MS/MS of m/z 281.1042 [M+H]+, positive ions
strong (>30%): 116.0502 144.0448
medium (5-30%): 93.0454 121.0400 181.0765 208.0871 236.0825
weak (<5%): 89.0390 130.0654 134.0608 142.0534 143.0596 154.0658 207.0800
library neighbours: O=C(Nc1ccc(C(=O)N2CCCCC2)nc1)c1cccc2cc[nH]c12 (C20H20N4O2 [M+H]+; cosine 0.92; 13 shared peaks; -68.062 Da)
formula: C15H12N4O2
neutral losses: CH3NO (formamide (or NH3 + CO)) to 236.0825
smiles: NC(=O)c1ccc(NC(=O)c2cccc3cc[nH]c23)cn1
instrument: Bruker timsTOF Pro 2
collision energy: 40 eV
